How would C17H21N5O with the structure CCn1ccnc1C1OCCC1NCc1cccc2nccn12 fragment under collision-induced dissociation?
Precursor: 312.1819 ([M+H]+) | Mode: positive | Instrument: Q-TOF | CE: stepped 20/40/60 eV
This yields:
77.0396 (rel. int. 2)
78.0347 (rel. int. 3) C5H4N+
81.0456 (rel. int. 3) C4H5N2+
104.0502 (rel. int. 6) C7H6N+
109.0769 (rel. int. 6) C6H9N2+
119.0615 (rel. int. 10) C7H7N2+
131.0613 (rel. int. 100) C8H7N2+
146.0721 (rel. int. 2) C8H8N3+
194.1297 (rel. int. 3) C10H16N3O+
239.1301 (rel. int. 8)
294.1722 (rel. int. 4) C17H20N5+
312.1823 (rel. int. 59) C17H22N5O+
